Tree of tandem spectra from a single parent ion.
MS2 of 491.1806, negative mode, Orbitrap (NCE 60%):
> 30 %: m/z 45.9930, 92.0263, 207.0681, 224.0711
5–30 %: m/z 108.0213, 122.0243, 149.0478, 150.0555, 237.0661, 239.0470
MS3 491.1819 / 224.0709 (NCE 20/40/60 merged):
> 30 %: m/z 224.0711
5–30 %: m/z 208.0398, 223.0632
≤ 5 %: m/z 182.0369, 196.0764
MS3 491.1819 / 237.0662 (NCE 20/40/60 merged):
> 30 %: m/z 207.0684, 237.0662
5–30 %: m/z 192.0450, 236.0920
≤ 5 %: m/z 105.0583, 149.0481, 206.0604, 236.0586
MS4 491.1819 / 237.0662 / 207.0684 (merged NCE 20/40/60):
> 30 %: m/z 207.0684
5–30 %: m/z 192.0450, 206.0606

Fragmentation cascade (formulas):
C27H27N2O7-, minus C13H17NO5 gives C14H10NO2-
C27H27N2O7-, minus C13H18O5 gives C14H9N2O2-, minus NO gives C14H9NO-
adduct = [M-H]-
formula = C27H28N2O7
smiles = COCCOC(=O)C1=C(C)NC(C)=C(C(=O)OCC=Cc2ccccc2)C1c1cccc([N+](=O)[O-])c1
name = cilnidipine
